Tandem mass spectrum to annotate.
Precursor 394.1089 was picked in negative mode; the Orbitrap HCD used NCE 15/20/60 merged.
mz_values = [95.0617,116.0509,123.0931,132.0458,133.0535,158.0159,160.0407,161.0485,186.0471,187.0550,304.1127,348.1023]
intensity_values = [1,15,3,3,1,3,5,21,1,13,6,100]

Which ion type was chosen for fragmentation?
[M+HCOO]-
Candidate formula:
C16H19N3O4S
Proposed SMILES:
CCn1nc(C)c(S(=O)(=O)N2CCc3cc(C(=O)O)ccc32)c1C
